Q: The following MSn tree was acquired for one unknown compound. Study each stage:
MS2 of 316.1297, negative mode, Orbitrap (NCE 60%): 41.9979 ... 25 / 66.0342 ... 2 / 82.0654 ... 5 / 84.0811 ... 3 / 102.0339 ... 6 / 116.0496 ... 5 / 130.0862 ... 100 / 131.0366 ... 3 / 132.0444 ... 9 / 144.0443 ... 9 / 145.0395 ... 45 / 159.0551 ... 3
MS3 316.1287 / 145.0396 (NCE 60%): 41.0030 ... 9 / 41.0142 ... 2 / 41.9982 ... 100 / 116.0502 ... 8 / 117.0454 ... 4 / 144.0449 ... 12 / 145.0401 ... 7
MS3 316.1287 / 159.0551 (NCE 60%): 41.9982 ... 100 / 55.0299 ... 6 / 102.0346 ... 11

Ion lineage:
C16H18N3O4-, minus C7H11NO3 gives C9H7N2O-
Q: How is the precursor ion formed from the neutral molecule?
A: [M-H]-
Q: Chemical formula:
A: C16H19N3O4
Q: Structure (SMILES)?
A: C(C)(C)CC(NC(=O)Cn1ncc2ccccc2c1=O)C(=O)O
